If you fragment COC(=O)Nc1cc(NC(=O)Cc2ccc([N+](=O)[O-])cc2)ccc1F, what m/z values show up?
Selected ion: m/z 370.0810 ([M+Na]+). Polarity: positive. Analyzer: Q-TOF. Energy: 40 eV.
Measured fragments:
ProductMz;RA (%)
122.027;100
159.100;3
159.105;2
160.112;40
187.100;6
188.102;6
188.106;7
238.085;2
238.089;4
